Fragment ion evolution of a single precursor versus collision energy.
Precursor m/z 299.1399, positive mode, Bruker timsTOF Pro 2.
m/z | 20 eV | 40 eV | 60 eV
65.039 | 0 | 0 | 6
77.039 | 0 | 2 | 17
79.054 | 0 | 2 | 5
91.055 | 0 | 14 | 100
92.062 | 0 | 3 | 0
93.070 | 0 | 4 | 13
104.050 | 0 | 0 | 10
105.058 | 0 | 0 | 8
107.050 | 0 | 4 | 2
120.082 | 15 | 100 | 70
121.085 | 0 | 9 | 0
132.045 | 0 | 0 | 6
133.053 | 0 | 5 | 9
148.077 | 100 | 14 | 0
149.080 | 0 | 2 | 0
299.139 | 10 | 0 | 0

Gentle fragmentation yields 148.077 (C9H10NO+) as the main ion, while stronger fragmentation makes 91.055 (C7H7+) the main ion.
1. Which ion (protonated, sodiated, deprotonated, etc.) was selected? [M+H]+
2. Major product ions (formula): 148.077 C9H10NO+, 120.082 C8H10N+, 104.050 C7H6N+, 93.070 C7H9+, 91.055 C7H7+, 77.039 C6H5+
3. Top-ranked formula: C17H18N2O3
4. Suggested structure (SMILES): CC(=O)Nc1ccc(OC(=O)N(C)c2ccc(C)cc2)cc1
5. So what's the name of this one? 4-acetamidophenyl N-methyl-N-(4-methylphenyl)carbamate
